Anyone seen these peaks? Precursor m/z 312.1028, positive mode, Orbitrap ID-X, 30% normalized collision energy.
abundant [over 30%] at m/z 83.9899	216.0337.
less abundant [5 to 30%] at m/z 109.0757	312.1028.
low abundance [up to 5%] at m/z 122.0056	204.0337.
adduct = [M+H]+
neutral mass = 311.0953
precursor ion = C14H14N7S+
fragments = 216.0337 C9H6N5S+; 109.0757 C6H9N2+
formula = C14H13N7S
rdbe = 12
groups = pyridine; pyrazole
smiles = Cc1cc(C)n(Cc2nnc3sc(-c4ccncc4)nn23)n1
